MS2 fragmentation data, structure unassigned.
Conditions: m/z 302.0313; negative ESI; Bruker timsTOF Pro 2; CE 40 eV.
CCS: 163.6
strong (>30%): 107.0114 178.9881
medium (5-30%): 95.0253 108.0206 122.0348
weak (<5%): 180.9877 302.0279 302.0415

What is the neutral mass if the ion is [M-H]-? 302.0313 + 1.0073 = 303.0386 Da.
Searched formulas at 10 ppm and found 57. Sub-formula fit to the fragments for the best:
C12H9ClF3N3O -0.2 ppm, 100%
C7H6F5N5O3 -1.7 ppm, 100%
C10H14ClN5S2 +2.2 ppm, 100%
C9H10ClN5O5 +5.0 ppm, 100%
While C12H9ClF3N3O and C7H6F5N5O3 explain an equal share of the peaks, the assignment goes to C12H9ClF3N3O (-0.2 ppm, RDBE 8).
Candidate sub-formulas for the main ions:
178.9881 C7H3ClF3-, loss of C5H5N3O
122.0348 C5H4N3O-, loss of C7H4ClF3
108.0206 C4H2N3O-, loss of C8H6ClF3
95.0253 C4H3N2O-, loss of C8H5ClF3N
With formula C12H9ClF3N3O, the structure that explains the spectrum is c1c(Cl)cc(C(F)(F)F)cc1C(=O)Nc1cnn(C)c1.
